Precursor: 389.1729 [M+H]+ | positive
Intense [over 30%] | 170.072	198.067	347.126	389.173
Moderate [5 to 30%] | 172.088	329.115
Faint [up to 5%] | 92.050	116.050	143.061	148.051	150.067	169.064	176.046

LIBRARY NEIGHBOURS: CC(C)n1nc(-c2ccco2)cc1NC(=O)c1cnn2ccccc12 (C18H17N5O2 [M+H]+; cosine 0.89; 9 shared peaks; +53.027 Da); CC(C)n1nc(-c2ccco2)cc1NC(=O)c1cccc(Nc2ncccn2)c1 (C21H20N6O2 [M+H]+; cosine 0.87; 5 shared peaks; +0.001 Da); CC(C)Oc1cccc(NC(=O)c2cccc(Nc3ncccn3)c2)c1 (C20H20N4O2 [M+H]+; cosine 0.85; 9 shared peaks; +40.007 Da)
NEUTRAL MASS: 388.1648
CANDIDATE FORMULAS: C15H25ClF4N4O (+0.8 ppm), C21H20N6O2 (+2.2 ppm), C25H24O4 (-4.7 ppm), C12H30Cl2N8S (-9.0 ppm); 107 CHNOPSFCl formulas within 10 ppm
FORMULA: C21H20N6O2
NEUTRAL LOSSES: C3H6 (propene) to 347.126
GROUPS: amide; aniline nitrogen; benzene ring; furan; pyrazole; pyrimidine
SMILES: CC(C)n1nc(-c2ccco2)cc1NC(=O)c1ccc(Nc2ncccn2)cc1
INSTRUMENT: Bruker timsTOF Pro 2
COLLISION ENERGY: stepped 20/40/60 eV
CCS: 204.7
